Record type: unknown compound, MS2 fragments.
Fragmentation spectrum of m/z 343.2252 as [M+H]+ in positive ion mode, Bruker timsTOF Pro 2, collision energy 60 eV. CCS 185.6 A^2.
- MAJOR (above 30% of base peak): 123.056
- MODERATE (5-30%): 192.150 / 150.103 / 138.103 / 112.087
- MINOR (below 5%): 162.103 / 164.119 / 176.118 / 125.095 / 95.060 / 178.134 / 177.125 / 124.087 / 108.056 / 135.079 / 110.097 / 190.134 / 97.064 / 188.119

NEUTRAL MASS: 342.2168
PRECURSOR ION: C18H27N6O+
FRAGMENTS: 192.150 C11H18N3+; 150.103 C8H12N3+; 123.056 C6H7N2O+
FORMULA: C18H26N6O
RDBE: 9
GROUPS: amide; pyrrolidine; pyrazole
SMILES: Cc1[nH]nc(C(=O)N2CC(c3nc(C(C)C)n[nH]3)C(C3CC3)C2)c1C
